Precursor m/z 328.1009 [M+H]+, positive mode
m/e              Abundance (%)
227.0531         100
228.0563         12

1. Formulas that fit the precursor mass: C18H17NO3S (+2.2 ppm), C8H15F2N7O3S (+3.4 ppm), C7H17ClF3N5O4 (+4.6 ppm), C7H14F5N5O4 (-9.1 ppm); 63 CHNOPSFCl formulas within 10 ppm
2. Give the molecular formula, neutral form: C18H17NO3S
3. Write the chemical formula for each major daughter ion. 227.0531 C14H11OS+
4. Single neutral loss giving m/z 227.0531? C4H7NO2
5. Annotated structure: Cc1ccc(C(=O)N2CC(C(=O)O)C2)c(Sc2ccccc2)c1
6. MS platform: Bruker timsTOF Pro 2
7. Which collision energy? 20 eV
8. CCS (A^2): 174.2
